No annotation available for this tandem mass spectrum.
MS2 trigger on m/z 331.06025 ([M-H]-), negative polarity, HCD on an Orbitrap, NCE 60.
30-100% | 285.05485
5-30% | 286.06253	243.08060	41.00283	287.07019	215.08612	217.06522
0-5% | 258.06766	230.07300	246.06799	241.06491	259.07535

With [M-H]- as the ion type, we get M = 331.06025 + 1.0073 = 332.0675.
We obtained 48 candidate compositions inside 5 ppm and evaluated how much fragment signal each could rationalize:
C12H13F5O5 -2.4 ppm, 100%
C20H12O5 -2.9 ppm, 100%
C11H14FN4O5P -3.2 ppm, 100%
Tied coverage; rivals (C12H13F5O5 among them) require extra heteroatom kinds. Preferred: C20H12O5, -2.9 ppm, RDBE 15.
Working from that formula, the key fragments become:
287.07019 C19H11O3-, loss of carbon dioxide (CO2)
286.06253 C19H10O3-, loss of CHO2
285.05485 C19H9O3-, loss of formic acid (or H2O + CO) (CH2O2)
258.06766 C18H10O2-, loss of C2HO3
243.08060 C18H11O-, loss of C2O4
41.00283 C2HO-, loss of C18H10O4
Thus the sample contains fluorescein (C20H12O5), drawn as O=C1OC2(c3ccc(O)cc3Oc3cc(O)ccc32)c2ccccc21.
